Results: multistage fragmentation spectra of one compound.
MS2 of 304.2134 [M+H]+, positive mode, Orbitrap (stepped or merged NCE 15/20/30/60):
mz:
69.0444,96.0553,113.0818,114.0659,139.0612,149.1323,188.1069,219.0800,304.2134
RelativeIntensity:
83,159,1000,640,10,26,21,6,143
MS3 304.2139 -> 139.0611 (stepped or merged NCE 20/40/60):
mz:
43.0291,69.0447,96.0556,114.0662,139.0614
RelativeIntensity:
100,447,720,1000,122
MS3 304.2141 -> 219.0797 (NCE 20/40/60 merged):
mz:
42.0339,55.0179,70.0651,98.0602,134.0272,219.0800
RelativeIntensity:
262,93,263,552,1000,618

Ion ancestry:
C16H26N5O+ -(C11H19N)-> C5H7N4O+
1. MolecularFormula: C16H25N5O
2. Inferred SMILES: Cn1cnc(CNC(=O)NCC2C3CC4CC(C3)CC2C4)n1
